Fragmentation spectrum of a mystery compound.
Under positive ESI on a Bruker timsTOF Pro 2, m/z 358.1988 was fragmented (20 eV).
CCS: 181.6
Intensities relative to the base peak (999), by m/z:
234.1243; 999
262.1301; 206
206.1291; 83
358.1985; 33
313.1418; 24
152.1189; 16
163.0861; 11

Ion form [M+H]+; neutral M computed as 358.1988 - 1.0073 = 357.1915.
42 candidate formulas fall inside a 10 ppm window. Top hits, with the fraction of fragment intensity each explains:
C17H23N7O2 +0.6 ppm, 100%
C17H31N3OS2 +1.9 ppm, 100%
C12H26F3N7S -2.0 ppm, 99%
C15H33FNO3PS +3.5 ppm, 99%
C10H28FN9S2 +6.2 ppm, 99%
Equal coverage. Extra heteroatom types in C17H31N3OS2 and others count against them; C17H23N7O2 stands (+0.6 ppm, RDBE 10).
Subformula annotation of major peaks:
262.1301 C12H16N5O2+, loss of C5H8N2
234.1243 C12H16N3O2+, loss of C5H8N4
206.1291 C11H16N3O+, loss of C6H8N4O
Substructures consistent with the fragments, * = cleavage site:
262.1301 *C1C(C(=O)N2CCn3ncnc3C2)CC(=O)N1CC
234.1243 *C(=O)C1CC(=O)N(CC)C1c1cnn(C)c1C
206.1291 *C1CC(=O)N(CC)C1c1cnn(C)c1C
Compound: CCN1C(=O)CC(C(=O)N2CCn3ncnc3C2)C1c1cnn(C)c1C; Formula: C17H23N7O2
